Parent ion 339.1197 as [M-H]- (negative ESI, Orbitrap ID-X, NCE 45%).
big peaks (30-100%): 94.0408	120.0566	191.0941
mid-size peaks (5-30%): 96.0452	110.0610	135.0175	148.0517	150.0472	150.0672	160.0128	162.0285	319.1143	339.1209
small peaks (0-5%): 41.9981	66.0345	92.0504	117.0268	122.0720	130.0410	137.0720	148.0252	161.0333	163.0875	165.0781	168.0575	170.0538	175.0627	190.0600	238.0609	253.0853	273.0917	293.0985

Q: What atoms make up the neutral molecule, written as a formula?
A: C14H15F3N6O
Q: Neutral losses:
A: FH (hydrogen fluoride) to 319.1143
Q: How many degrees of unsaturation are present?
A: 9
Q: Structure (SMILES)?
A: FC(F)(F)c1ncc2n1CCN(C(=O)C1CCc3n[nH]nc3C1)C2
